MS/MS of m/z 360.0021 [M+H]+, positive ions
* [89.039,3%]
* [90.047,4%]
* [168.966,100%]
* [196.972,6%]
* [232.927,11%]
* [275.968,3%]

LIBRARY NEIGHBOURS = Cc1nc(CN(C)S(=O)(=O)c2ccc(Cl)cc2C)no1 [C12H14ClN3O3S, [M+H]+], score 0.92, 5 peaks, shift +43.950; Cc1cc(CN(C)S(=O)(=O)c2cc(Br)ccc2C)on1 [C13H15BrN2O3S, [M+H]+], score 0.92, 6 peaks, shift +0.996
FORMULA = C12H14BrN3O3S
FRAGMENTS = 232.927 C7H6BrO2S+, 168.966 C7H6Br+, 90.047 C7H6+
SMILES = Cc1noc(CN(C)S(=O)(=O)c2cc(Br)ccc2C)n1
NAME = 5-bromo-N,2-dimethyl-N-[(3-methyl-1,2,4-oxadiazol-5-yl)methyl]benzene-1-sulfonamide
INSTRUMENT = Bruker timsTOF Pro 2
COLLISION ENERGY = 40 eV
CCS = 170.4
